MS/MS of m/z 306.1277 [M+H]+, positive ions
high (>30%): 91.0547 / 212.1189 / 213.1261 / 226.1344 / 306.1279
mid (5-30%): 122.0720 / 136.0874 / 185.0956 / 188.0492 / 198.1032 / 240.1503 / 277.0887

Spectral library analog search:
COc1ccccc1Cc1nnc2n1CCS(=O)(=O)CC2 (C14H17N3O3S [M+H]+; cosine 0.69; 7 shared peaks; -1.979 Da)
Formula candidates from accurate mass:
C15H19N3O2S (+2.1 ppm), C10H20ClN7S (+4.9 ppm), C7H15F4N7O2 (-6.3 ppm), C17H17F2NO2 (-7.6 ppm); 40 CHNOPSFCl formulas within 10 ppm
Molecular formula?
C15H19N3O2S
Precursor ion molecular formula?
C15H20N3O2S+
Which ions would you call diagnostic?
91.0547 = benzyl/tropylium
Detected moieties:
sulfone, benzene ring
Elucidated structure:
CCC(c1ccccc1)c1nnc2n1CCS(=O)(=O)CC2
Instrument:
Bruker timsTOF Pro 2
CE:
40 eV
CCS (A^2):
169.4
